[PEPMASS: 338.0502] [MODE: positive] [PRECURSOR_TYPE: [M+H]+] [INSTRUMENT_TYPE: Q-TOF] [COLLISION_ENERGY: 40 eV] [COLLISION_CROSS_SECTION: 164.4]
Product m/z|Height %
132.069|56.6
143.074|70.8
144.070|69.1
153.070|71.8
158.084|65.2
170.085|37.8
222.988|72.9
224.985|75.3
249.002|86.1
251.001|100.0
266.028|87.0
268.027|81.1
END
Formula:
C14H16BrN3O2
If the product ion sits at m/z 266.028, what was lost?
C3H4O2
RDB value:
8
Functional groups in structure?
amide, alcohol, aniline nitrogen, nitrile, benzene ring, piperazine, aryl bromide
Structure, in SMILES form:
CC(O)C(=O)N1CCN(c2ccc(Br)cc2C#N)CC1
